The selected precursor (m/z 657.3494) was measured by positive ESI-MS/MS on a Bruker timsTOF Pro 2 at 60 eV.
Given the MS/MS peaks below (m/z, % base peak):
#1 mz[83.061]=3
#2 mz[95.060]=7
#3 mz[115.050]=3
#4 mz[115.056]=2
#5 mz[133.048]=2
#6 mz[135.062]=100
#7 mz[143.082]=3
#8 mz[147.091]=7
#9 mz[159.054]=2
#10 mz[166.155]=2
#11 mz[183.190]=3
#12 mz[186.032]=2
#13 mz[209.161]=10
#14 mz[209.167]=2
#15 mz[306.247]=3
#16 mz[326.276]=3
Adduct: [2M+H]+
Formula: C18H21FN4O
Smiles: Cn1cc(C2NC(=O)CCC2NCC=Cc2ccc(F)cc2)cn1
